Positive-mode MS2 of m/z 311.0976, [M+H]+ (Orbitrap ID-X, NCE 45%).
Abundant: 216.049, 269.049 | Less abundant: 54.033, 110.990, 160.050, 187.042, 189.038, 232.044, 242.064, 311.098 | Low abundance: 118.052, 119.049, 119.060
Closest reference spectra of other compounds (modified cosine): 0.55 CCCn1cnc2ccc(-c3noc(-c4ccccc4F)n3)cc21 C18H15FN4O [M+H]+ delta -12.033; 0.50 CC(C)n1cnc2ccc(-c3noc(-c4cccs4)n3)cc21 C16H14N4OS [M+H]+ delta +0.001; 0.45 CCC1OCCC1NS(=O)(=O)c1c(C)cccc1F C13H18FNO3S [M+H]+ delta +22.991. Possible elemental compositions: C11H9F3N8 (+0.3 ppm), C13H12F6N2 (-0.5 ppm), C13H15FN4O2S (+1.1 ppm); 28 CHNOPSFCl formulas within 5 ppm. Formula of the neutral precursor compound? C11H9F3N8. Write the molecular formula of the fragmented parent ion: C11H10F3N8+. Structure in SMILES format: c1cnn(C2CN(c3ccc4nnc(C(F)(F)F)n4n3)C2)n1.
